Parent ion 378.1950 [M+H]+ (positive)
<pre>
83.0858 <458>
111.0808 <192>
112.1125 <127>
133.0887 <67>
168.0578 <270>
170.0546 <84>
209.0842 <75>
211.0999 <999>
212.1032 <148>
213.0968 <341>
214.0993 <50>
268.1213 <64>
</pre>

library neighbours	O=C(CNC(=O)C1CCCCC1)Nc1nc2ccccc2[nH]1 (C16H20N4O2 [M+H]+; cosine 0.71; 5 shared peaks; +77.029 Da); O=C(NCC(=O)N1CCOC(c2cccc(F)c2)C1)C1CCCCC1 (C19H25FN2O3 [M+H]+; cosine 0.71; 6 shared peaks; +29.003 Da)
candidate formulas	C13H28ClN9S (+0.1 ppm), C20H28ClN3O2 (+1.9 ppm), C12H26F3N5O5 (-2.3 ppm), C14H30ClF2N3O4 (-4.2 ppm), C18H27ClF3N3 (+8.4 ppm); 57 CHNOPSFCl formulas within 10 ppm
formula	C20H28ClN3O2
precursor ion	C20H29ClN3O2+
groups	amide; aniline nitrogen; benzene ring; piperazine; aryl chloride
smiles	Cc1ccc(Cl)cc1N1CCN(C(=O)CNC(=O)C2CCCCC2)CC1
name	N-{2-[4-(5-chloro-2-methylphenyl)piperazin-1-yl]-2-oxoethyl}cyclohexanecarboxamide
instrument	Bruker timsTOF Pro 2
collision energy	40 eV
ccs	189.3
